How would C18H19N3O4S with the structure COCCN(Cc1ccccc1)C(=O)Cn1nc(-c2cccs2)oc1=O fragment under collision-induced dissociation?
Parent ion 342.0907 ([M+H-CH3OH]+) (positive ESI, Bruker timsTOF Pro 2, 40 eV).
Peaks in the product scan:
91.0555/100% C7H7+, 132.0821/8% C9H10N+, 132.0844/5%, 144.0815/5% C10H10N+, 165.0699/6%,
175.0975/13% C11H13NO+
CCS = 178.2
